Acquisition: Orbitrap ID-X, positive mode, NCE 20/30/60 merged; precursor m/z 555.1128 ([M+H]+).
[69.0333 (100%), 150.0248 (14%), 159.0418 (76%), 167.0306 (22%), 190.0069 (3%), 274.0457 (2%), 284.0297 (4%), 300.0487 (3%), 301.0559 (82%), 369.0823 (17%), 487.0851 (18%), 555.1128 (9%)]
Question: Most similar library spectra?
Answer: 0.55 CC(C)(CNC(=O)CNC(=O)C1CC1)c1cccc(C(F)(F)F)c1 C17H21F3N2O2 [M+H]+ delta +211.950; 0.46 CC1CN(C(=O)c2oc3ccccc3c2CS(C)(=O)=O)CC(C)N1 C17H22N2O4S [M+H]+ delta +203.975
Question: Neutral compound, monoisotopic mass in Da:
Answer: 554.1036
Question: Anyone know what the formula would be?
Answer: C27H18F4N4O3S
Question: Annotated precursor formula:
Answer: C27H19F4N4O3S+
Question: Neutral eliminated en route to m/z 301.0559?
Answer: C13H9F3O2
Question: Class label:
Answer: Organic oxygen compounds > Organooxygen compounds > Ethers
Question: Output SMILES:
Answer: N#Cc1c(Oc2ccc(F)c(NC(=O)Cc3cccc(C(F)(F)F)c3)c2)ccc2nc(NC(=O)C3CC3)sc12
